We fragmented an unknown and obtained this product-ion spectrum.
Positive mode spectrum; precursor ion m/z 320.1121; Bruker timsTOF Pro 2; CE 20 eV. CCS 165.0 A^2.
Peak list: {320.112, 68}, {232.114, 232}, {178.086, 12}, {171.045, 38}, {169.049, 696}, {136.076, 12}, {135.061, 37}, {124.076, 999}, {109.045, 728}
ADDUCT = [M+H]+
FORMULA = C17H18FNO2S
SMILES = COc1ccccc1NC(=O)C(C)SCc1ccccc1F
NAME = 2-{[(2-fluorophenyl)methyl]sulfanyl}-N-(2-methoxyphenyl)propanamide
